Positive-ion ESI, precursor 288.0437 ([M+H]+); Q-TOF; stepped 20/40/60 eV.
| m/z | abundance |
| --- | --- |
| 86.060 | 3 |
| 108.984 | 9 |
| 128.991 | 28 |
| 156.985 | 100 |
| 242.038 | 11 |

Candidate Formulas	C11H3F2N7O (-1.0 ppm), C12H11ClFNO4 (+1.3 ppm), C6H15ClN5O2PS (-2.9 ppm), C12H14ClNO3S (-6.5 ppm), C7H14ClN3O5S (+7.5 ppm); 48 CHNOPSFCl formulas within 10 ppm
Formula	C12H11ClFNO4
Fragments	242.038 C11H10ClFNO2+, 156.985 C7H3ClFO+, 128.991 C6H3ClF+
Neutral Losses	CH2O2 (formic acid (or H2O + CO)) to 242.038
Rdbe	7
Smiles	O=C(O)C1COCCN1C(=O)c1ccc(Cl)cc1F
